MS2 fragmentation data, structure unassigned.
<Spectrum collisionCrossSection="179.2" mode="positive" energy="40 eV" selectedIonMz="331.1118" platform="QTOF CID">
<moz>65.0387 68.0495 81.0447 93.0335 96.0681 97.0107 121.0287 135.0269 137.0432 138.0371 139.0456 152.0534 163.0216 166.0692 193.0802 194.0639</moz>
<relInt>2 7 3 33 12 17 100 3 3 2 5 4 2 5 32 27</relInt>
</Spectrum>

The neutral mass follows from [M+H]+ as 331.1118 - 1.0073 = 330.1045 Da.
Of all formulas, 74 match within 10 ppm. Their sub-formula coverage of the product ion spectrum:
C14H19FN2O4S -1.3 ppm, 93%
C17H18N2O3S +2.2 ppm, 93%
C16H20ClFO4 +3.4 ppm, 65%
C11H19N6O2PS +5.3 ppm, 93%
Candidate C17H18N2O3S preferred (+2.2 ppm, RDBE 10); candidates such as C14H19FN2O4S achieve the same coverage only with more heteroatom kinds.
Main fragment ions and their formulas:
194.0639 C10H12NOS+, loss of C7H7NO2
193.0802 C10H13N2S+, loss of C7H6O3
121.0287 C7H5O2+, loss of C10H14N2OS
97.0107 C5H5S+, loss of C12H14N2O3
93.0335 C6H5O+, loss of C11H14N2O2S
Each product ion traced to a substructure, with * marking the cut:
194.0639 *C1CCC(=O)N(C)C1c1cccs1
121.0287 *C(=O)c1cccc(O)c1
97.0107 *C(*)c1cccs1
93.0335 *c1cccc(O)c1
We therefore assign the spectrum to C(=O)(NC1CCC(=O)N(C)C1c1cccs1)c1cccc(O)c1, a compound of formula C17H18N2O3S.
